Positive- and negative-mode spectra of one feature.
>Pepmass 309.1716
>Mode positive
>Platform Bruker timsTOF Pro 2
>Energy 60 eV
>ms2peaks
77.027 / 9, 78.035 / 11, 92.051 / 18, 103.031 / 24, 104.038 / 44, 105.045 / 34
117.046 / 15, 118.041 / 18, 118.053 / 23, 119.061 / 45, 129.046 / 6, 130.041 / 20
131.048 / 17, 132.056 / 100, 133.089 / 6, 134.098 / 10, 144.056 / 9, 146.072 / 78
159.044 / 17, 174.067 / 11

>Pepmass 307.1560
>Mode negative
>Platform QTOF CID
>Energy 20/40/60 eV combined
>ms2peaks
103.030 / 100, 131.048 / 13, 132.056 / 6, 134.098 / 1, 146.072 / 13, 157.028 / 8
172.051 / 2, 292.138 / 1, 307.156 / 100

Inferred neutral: 308.1643 from 309.1716 as [M+H]+, 308.1633 from 307.1560 as [M-H]-
Question: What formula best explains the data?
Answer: C18H20N4O
Question: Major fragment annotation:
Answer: from the [M+H]+ precursor, 146.072 C8H8N3+, 132.056 C7H6N3+, 119.061 C7H7N2+, 105.045 C6H5N2+, 104.038 C6H4N2+
Question: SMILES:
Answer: Cc1cc(C)c(NC(=O)CN(C)c2ccc(C#N)nc2)c(C)c1
